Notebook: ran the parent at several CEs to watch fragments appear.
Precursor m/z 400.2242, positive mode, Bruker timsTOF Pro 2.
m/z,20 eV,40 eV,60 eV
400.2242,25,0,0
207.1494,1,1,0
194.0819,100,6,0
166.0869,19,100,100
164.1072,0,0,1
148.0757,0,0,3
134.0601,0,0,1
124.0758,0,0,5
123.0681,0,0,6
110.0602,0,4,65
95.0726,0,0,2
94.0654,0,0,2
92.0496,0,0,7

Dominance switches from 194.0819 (C10H12NO3+) to 166.0869 (C9H12NO2+) across the collision energy range.
ADDUCT: [M+H]+
FRAGMENTS: 194.0819 C10H12NO3+, 166.0869 C9H12NO2+, 110.0602 C6H8NO+
FORMULA: C22H29N3O4
SMILES: CCOc1ccccc1N1CCN(C(=O)C(C)(O)Cn2ccc(C)cc2=O)CC1
